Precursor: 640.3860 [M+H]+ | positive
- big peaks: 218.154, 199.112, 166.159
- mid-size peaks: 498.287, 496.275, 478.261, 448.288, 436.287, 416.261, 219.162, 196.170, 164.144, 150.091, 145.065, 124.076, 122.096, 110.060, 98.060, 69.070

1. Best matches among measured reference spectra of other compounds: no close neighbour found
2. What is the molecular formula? C37H53NO8
3. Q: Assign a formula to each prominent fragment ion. 218.154 C14H20NO+, 166.159 C11H20N+, 164.144 C11H18N+
4. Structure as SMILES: O=C1OC2CC(CC=C(C)CC(C)C=CC=C3COC4C(O)C(C)=CC1C34O)OC1(CC(=NOC)C(C)C(C(C)=CC(C)C)O1)C2
5. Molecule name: Moxidectin
6. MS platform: Orbitrap ID-X
7. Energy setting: 15% (normalized)
